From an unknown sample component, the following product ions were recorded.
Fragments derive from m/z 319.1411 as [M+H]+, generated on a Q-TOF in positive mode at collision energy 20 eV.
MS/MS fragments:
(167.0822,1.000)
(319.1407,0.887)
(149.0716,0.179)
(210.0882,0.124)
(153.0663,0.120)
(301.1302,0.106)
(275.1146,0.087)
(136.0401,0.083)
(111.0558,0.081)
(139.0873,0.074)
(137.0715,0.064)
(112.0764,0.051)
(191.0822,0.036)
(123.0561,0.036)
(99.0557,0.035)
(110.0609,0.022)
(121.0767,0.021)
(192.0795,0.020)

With [M+H]+ as the ion type, we get M = 319.1411 - 1.0073 = 318.1338.
Exam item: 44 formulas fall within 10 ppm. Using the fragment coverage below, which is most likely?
C12H19FN4O5 -0.4 ppm, 89%
C15H18N4O4 +3.2 ppm, 100%
C10H19ClN8O2 +5.9 ppm, 98%
C9H19N8O3P +6.4 ppm, 100%
C12H22N4O4S -7.4 ppm, 89%
Equal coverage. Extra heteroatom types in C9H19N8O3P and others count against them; C15H18N4O4 stands (+3.2 ppm, RDBE 9).
Fragment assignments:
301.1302 C15H17N4O3+, loss of water (H2O)
275.1146 C13H15N4O3+, loss of C2H4O
210.0882 C9H12N3O3+, loss of C6H7NO
167.0822 C8H11N2O2+, loss of C7H8N2O2
153.0663 C7H9N2O2+, loss of C8H10N2O2
149.0716 C8H9N2O+, loss of C7H10N2O3
139.0873 C7H11N2O+, loss of C8H8N2O3
136.0401 C7H6NO2+, loss of C8H13N3O2
111.0558 C5H7N2O+, loss of C10H12N2O3
Hit: 5-cyclopropyl-N-[(3S,4S)-4-[(1-methyl-1H-pyrazol-4-yl)oxy]oxolan-3-yl]-1,2-oxazole-3-carboxamide, C15H18N4O4, Cn1cc(OC2COCC2NC(=O)c2cc(C3CC3)on2)cn1
Be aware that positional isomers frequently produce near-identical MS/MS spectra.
